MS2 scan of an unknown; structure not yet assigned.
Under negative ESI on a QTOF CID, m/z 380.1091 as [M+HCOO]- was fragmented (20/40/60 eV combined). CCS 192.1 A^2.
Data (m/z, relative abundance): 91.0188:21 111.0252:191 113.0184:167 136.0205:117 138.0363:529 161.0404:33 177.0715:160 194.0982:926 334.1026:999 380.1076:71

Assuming [M+HCOO]-, what neutral mass results? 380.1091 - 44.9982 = 335.1109 Da.
Entry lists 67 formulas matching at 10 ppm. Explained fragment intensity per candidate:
C9H18FN9S2 -0.5 ppm, 100%
C14H12F3N7 +0.8 ppm, 100%
C16H18FN3O2S +1.6 ppm, 100%
C11H13F4N7O -2.6 ppm, 100%
C19H17N3OS +5.0 ppm, 100%
Candidates C16H18FN3O2S and C14H12F3N7 explain the spectrum equally; C16H18FN3O2S is correct (+1.6 ppm, RDBE 9).
Fragment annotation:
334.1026 C16H17FN3O2S-, loss of formic acid from the adduct (CH2O2)
194.0982 C11H13FNO-, loss of C6H6N2O3S
138.0363 C7H5FNO-, loss of C10H14N2O3S
136.0205 C7H3FNO-, loss of C10H16N2O3S
113.0184 C4H5N2S-, loss of C13H14FNO4
111.0252 C6H4FO-, loss of C11H15N3O3S
This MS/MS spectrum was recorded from CC1(C)CC(NC(=O)NCc2cscn2)c2ccc(F)cc2O1, which has the formula C16H18FN3O2S.
